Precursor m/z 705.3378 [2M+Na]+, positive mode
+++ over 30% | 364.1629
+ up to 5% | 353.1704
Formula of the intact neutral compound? C19H23N3O3
Instrument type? Bruker timsTOF Pro 2
Energy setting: 60 eV
CCS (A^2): 274.4
